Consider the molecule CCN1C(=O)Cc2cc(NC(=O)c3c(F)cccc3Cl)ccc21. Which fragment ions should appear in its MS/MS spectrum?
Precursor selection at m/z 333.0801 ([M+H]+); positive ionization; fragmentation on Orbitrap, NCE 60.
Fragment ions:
117.0570[2] = C8H7N+
147.0549[7] = C8H7N2O+
150.0546[3]
156.9846[100] = C7H3ClFO+
160.0753[4] = C10H10NO+
175.0864[11] = C10H11N2O+
178.0861[6]
